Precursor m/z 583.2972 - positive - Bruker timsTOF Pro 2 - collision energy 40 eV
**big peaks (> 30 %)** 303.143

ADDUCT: [2M+Na]+
NEUTRAL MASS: 280.1535
FORMULA: C13H20N4O3
